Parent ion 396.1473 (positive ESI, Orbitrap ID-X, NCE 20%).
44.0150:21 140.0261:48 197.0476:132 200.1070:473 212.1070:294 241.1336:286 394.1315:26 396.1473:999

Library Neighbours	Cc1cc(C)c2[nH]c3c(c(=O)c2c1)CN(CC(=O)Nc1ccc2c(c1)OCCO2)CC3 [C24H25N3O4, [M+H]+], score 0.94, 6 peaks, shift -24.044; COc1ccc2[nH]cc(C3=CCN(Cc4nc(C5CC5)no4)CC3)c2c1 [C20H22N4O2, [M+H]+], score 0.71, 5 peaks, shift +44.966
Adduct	[M+H]+
Formula	C22H22ClN3O2
Fragments	241.1336 C15H17N2O+; 212.1070 C14H14NO+; 200.1070 C13H14NO+; 197.0476 C9H10ClN2O+; 140.0261 C7H7ClN+
Groups	amide; tertiary amine; benzene ring; pyridine; aryl chloride
Smiles	Cc1ccc2c(c1)c(=O)c1c(n2C)CCN(CC(=O)Nc2ccccc2Cl)C1
Name	N-(2-CHLOROPHENYL)-2-{5,8-DIMETHYL-10-OXO-1H,2H,3H,4H,5H,10H-BENZO[B]1,6-NAPHTHYRIDIN-2-YL}ACETAMIDE
